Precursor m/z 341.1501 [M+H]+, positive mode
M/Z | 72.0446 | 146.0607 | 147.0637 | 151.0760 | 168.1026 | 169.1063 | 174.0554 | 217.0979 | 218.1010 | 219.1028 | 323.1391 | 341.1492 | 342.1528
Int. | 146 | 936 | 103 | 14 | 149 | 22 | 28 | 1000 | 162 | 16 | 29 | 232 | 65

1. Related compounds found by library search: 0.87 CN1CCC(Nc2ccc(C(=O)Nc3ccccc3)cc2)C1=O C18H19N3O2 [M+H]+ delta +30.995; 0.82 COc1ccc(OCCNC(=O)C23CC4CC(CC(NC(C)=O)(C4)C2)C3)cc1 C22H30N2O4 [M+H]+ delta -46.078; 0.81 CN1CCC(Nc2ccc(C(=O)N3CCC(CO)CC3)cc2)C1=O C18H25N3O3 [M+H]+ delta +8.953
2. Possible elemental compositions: C19H26ClFS (+0.1 ppm), C13H26Cl2N4O2 (-1.3 ppm), C19H20N2O4 (+1.5 ppm), C9H21FN8O3S (-3.9 ppm), C12H17FN8O3 (+6.1 ppm); 63 CHNOPSFCl formulas within 10 ppm
3. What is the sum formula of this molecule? C19H20N2O4
4. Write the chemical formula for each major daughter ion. 217.0979 C12H13N2O2+, 168.1026 C9H14NO2+, 146.0607 C9H8NO+, 72.0446 C3H6NO+
5. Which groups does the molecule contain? amide, lactam, methoxy, benzene ring
6. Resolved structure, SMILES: COc1ccc(OCCNC(=O)C2CC(=O)Nc3ccccc32)cc1
7. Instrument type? Bruker timsTOF Pro 2
8. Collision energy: 20 eV
9. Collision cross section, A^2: 179.0
